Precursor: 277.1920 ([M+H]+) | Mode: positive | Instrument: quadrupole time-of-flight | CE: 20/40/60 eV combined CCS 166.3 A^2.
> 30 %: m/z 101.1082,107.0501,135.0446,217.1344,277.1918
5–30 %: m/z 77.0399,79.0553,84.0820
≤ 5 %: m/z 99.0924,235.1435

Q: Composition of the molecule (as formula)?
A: C16H24N2O2
Q: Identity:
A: 1-(2-methylpiperazin-1-yl)-2-[2-(propan-2-yloxy)phenyl]ethan-1-one
Q: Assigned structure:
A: CC(C)Oc1ccccc1CC(=O)N1CCNCC1C
